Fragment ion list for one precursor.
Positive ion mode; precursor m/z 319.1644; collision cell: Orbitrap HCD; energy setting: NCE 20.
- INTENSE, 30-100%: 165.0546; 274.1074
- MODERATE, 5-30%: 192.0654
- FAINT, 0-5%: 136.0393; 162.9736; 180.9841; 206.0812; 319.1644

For [M+H]+ the neutral molecule weighs 319.1644 - 1.0073 = 318.1571.
Tolerance 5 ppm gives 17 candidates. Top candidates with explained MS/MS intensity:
C15H24F2N2OS -1.9 ppm, 97%
C17H22N2O4 -2.6 ppm, 98%
C8H24FN6O4P -3.0 ppm, 97%
Peak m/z 136.0393 is consistent with C7H6NO2+, a subformula of C17H22N2O4 but not of C15H24F2N2OS.
The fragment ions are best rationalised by C17H22N2O4 (delta -2.6 ppm, RDBE 8).
Diagnostic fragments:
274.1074 C15H16NO4+, loss of dimethylamine or ethylamine (C2H7N)
192.0654 C10H10NO3+, loss of C7H13NO
165.0546 C9H9O3+, loss of C8H14N2O
Substructures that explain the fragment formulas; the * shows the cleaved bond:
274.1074 *C(CNC(=O)c1cc(OC)cc(OC)c1)c1ccco1
192.0654 *CNC(=O)c1cc(OC)cc(OC)c1
165.0546 *C(=O)c1cc(OC)cc(OC)c1
Result: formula C17H22N2O4, SMILES COc1cc(OC)cc(C(=O)NCC(c2ccco2)N(C)C)c1
Some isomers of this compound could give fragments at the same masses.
